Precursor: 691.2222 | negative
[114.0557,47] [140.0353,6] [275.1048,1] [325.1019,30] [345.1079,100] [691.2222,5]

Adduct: [2M-H]-
Formula: C15H17F3N2O4
Fragments: 140.0353 C6H6NO3-, 114.0557 C5H8NO2-
Groups: carboxylic acid; methoxy; urea; benzene ring; trifluoromethyl
Smiles: COc1ccc(C(NC(=O)NC2CC(C(=O)O)C2)C(F)(F)F)cc1
Instrument: Bruker timsTOF Pro 2
Collision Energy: 20/40/60 eV combined
Ccs: 244.4
